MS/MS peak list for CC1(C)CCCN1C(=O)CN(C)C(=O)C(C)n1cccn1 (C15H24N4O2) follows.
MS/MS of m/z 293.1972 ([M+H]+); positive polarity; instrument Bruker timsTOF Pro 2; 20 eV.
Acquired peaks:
95.061   6 [C5H7N2+]
100.113   9 [C6H14N+]
166.098   74 [C8H12N3O+]
194.093   100 [C9H12N3O2+]
225.161   56 [C12H21N2O2+]
293.198   56 [C15H25N4O2+]
Collision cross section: 167.0
